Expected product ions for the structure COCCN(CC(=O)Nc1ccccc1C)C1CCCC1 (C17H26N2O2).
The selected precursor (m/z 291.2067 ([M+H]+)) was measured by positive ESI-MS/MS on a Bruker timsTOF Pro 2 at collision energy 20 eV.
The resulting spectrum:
# minor
259.182 [C16H23N2O+]	191.119 [C11H15N2O+]
# major
291.207 [C17H27N2O2+]	223.145 [C12H19N2O2+]	156.139 [C9H18NO+]	88.077 [C4H10NO+]
CCS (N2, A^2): 169.6
